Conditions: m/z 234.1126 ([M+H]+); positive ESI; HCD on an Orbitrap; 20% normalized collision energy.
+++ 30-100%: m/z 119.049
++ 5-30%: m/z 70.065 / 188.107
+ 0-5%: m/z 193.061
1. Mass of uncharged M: 233.1052
2. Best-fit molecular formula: C13H15NO3
3. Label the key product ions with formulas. 188.107 C12H14NO+, 119.049 C8H7O+, 70.065 C4H8N+
4. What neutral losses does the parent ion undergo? CH2O2 (formic acid (or H2O + CO)) to 188.107
5. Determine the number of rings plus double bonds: 7
6. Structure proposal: Cc1cccc(C(=O)NC2(C(=O)O)CCC2)c1
